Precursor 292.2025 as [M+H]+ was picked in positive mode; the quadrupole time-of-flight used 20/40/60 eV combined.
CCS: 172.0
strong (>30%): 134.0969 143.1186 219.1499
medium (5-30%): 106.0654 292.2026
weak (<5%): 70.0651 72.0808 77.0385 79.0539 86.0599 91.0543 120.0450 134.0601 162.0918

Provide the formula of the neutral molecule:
C16H25N3O2
Q: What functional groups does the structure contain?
amide; tertiary amine; benzene ring
What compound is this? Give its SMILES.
CCN(CC(=O)N(C)C)CC(=O)N(CC)c1ccccc1
